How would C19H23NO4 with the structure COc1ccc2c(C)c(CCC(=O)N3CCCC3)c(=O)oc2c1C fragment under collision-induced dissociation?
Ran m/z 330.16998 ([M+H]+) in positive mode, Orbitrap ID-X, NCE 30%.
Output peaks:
259.09607:100[C15H15O4+] 217.08575:85[C13H13O3+] 231.10129:7[C14H15O3+]
